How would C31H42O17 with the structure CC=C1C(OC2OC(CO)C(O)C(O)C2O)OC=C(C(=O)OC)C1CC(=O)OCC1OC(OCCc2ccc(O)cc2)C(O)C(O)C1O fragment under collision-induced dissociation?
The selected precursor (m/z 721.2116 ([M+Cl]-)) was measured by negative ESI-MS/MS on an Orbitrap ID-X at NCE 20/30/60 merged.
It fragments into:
TALL [30-100%]: m/z 523.1801, 453.1383, 421.1482, 299.1118 [C14H19O7-], 101.0239 [C4H5O3-]
MEDIUM [5-30%]: m/z 685.2327 [C31H41O17-], 223.0599 [C11H11O5-], 59.0134 [C2H3O2-]
